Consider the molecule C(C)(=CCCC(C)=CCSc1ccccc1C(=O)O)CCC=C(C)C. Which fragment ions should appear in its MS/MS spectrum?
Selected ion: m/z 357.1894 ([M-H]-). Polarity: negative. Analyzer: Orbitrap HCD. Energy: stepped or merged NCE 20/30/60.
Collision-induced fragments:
153.0011:100[C7H5O2S-] 109.0113:60[C6H5S-] 357.1879:56[C22H29O2S-] 151.9933:23[C7H4O2S-] 313.1985:15[C21H29S-] 108.0034:15[C6H4S-] 163.0582:10[C10H11S-]
